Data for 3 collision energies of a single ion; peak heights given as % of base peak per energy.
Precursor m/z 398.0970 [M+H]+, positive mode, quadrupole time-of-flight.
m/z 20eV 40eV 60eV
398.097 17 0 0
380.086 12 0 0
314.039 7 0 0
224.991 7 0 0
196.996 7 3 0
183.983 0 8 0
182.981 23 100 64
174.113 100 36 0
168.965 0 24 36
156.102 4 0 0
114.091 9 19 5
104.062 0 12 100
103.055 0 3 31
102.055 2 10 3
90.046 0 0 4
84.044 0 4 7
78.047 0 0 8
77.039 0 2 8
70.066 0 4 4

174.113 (C8H16NO3+) dominates at low energy and 104.062 (C8H8+) at high energy.
What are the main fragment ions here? 380.086 C18H23BrNO3+, 182.981 C8H8Br+, 174.113 C8H16NO3+, 168.965 C7H6Br+, 114.091 C6H12NO+, 104.062 C8H8+, 103.055 C8H7+, 102.055 C4H8NO2+. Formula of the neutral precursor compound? C18H24BrNO4. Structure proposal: CC(CC(=O)N(CCC(=O)O)C1CCOCC1)c1ccccc1Br.
